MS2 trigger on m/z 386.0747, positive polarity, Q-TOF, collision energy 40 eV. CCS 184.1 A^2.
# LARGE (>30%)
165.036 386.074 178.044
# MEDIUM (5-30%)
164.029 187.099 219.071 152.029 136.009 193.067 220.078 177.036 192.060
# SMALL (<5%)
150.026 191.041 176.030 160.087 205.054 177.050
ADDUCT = [M+H]+
FORMULA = C17H15N5O2S2
SMILES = N#Cc1cccc(S(=O)(=O)N2CCN(c3ncnc4ccsc34)CC2)c1
NAME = 3-[(4-{thieno[3,2-d]pyrimidin-4-yl}piperazin-1-yl)sulfonyl]benzonitrile
